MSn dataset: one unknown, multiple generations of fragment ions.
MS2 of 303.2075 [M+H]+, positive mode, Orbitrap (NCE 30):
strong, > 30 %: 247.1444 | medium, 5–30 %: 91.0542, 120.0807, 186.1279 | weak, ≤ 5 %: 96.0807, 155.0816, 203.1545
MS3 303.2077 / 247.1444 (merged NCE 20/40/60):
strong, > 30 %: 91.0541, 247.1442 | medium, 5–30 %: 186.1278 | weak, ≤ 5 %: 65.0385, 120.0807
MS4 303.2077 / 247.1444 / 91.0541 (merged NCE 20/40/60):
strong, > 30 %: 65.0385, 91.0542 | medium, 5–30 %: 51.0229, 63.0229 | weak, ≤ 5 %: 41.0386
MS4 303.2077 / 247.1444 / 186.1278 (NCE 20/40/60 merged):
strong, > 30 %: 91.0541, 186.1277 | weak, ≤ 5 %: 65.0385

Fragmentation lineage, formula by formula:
C18H27N2O2+, minus C4H8 gives C14H19N2O2+, minus C7H12N2O2 gives C7H7+
C18H27N2O2+, minus C4H8 gives C14H19N2O2+, minus CH3NO2 gives C13H16N+
Empirical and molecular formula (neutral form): C18H26N2O2. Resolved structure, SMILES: CC(C)(C)OC(=O)NC1CN(Cc2ccccc2)CC12CC2.
